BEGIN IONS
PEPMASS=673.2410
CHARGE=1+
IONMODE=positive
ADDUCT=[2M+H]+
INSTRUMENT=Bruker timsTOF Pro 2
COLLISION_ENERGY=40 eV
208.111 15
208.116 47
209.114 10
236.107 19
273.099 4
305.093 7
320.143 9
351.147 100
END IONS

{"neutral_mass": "336.1153", "precursor_ion": "C32H37Cl2F2N8O2+", "formula": "C16H18ClFN4O", "rdbe": "9", "groups": "amide; benzene ring; piperidine; aryl chloride", "smiles": "CCn1cc(C(=O)N2CCC(F)(c3cccc(Cl)c3)CC2)nn1"}
